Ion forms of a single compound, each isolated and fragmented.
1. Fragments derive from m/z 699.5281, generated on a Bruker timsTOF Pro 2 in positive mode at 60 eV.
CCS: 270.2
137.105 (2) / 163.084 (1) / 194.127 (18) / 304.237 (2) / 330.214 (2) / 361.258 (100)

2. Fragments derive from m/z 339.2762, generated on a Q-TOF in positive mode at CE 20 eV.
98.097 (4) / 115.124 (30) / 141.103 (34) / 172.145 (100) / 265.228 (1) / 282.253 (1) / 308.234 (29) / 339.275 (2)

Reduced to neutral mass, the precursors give 338.2694 from 699.5281 as [2M+Na]+, 338.2689 from 339.2762 as [M+H]+.
{"formula": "C18H34N4O2", "fragments": "from the [2M+Na]+ precursor, 361.258 C18H34N4NaO2+, 194.127 C8H17N3NaO+", "smiles": "CCC1CCCCC1CNC(=O)N1CCCCC1CNC(=O)NC"}
